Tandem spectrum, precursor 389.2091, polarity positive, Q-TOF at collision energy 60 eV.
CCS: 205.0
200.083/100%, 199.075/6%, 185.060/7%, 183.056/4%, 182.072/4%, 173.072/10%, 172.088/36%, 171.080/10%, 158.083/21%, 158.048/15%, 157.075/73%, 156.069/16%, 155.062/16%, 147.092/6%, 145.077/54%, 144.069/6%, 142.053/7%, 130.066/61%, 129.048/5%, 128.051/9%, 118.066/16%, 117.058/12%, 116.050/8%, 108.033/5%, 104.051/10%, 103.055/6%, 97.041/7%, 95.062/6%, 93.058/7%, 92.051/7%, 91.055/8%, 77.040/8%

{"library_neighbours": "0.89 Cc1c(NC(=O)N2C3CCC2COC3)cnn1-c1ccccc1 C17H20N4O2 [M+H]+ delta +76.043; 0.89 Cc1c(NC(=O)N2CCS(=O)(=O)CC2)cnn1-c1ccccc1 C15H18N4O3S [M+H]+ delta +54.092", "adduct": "[M+H]+", "candidate_formulas": "C22H24N6O (+1.7 ppm), C16H34F2N2O2S2 (-3.0 ppm), C18H32N2O5S (-3.5 ppm), C13H30ClFN6O4 (+4.4 ppm), C21H31F3OS (-7.6 ppm); 75 CHNOPSFCl formulas within 10 ppm", "formula": "C22H24N6O", "smiles": "Cc1c(NC(=O)N2C3C=C(c4ccnn4C)CC2CC3)cnn1-c1ccccc1"}
